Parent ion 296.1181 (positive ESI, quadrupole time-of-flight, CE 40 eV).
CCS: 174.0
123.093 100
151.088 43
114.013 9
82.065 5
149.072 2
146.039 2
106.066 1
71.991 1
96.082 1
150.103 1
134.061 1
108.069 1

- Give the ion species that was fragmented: [M+H]+
- Mass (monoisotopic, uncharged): 295.1103
- What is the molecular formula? C12H17N5O2S
- Candidate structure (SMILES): COCc1nsc(NC(=O)Cc2c(C)nn(C)c2C)n1
- What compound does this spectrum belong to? N-[3-(methoxymethyl)-1,2,4-thiadiazol-5-yl]-2-(1,3,5-trimethyl-1H-pyrazol-4-yl)acetamide
